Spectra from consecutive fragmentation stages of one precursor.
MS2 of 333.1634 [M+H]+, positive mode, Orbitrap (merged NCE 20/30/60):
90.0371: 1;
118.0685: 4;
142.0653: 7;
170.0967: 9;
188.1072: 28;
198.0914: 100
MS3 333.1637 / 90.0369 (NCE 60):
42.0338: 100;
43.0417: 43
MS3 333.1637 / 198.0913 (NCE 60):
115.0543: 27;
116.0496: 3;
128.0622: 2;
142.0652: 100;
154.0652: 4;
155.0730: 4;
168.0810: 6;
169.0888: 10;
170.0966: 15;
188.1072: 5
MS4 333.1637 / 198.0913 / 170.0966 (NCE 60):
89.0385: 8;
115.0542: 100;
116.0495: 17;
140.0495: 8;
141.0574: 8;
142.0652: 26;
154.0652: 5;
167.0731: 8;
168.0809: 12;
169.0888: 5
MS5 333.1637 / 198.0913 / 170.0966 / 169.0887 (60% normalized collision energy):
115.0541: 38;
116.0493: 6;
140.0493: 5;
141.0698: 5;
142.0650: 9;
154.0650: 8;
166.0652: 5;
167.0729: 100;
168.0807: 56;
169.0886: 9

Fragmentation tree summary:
C18H25N2O2S+, minus C15H17NO2 gives C3H8NS+
C18H25N2O2S+, minus C5H13NOS gives C13H12NO+, minus CO gives C12H12N+, minus H gives C12H11N+
Formula: C18H24N2O2S
Name: EiM08-40300
Smiles: CSCCC(CO)NC(=O)c1ccc2[nH]c3c(c2c1)CCCC3
